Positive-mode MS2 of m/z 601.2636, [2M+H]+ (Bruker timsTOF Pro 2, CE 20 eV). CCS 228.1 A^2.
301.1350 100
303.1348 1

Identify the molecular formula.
C17H17FN2O2
Which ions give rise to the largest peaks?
301.1350 C17H18FN2O2+
